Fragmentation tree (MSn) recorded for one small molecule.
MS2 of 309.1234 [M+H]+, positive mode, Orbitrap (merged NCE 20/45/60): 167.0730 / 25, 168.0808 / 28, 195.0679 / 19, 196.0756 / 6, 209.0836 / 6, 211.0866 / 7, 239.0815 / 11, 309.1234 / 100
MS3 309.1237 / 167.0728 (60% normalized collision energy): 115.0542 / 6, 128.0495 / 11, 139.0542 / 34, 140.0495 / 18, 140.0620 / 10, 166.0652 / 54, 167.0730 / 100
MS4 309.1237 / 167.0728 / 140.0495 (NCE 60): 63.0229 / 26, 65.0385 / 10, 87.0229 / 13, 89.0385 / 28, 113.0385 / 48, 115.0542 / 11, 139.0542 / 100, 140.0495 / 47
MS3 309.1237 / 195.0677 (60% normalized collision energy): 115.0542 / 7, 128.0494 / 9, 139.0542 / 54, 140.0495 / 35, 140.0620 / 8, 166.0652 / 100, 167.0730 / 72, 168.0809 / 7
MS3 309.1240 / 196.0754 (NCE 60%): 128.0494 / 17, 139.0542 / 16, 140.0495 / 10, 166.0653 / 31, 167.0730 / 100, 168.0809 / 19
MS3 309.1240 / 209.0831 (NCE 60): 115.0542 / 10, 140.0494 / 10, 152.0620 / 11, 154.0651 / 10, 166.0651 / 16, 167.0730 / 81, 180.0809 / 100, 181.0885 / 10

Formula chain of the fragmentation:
C18H17N2O3+, minus C6H8NO3 gives C12H9N+, minus C2H3 gives C10H6N+
C18H17N2O3+, minus C5H8NO2 gives C13H9NO+
C18H17N2O3+, minus C5H7NO2 gives C13H10NO+
C18H17N2O3+, minus C4H6NO2 gives C14H11NO+
formula	C18H16N2O3
smiles	O=C(NC1CCOC1)c1cc(-c2ccco2)nc2ccccc12
